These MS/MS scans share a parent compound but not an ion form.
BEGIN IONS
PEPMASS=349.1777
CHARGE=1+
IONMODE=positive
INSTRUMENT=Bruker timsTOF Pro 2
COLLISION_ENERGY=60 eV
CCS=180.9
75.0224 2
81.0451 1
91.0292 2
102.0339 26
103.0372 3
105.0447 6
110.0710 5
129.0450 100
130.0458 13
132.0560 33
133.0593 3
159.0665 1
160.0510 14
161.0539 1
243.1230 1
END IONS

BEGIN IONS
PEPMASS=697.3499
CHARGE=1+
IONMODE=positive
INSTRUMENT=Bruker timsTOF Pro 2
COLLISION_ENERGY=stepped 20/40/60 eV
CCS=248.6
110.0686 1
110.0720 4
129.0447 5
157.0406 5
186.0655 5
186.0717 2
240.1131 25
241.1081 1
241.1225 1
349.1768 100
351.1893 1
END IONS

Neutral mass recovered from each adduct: 348.1704 from 349.1777 as [M+H]+, 348.1713 from 697.3499 as [2M+H]+.
Composition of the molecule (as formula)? C19H20N6O. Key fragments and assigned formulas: from the [M+H]+ precursor, 132.0560 C7H6N3+; 129.0450 C8H5N2+; 110.0710 C5H8N3+; 105.0447 C6H5N2+. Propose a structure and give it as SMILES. CN(c1cccnn1)C1CCN(C(=O)c2cnc3ccccc3n2)CC1.
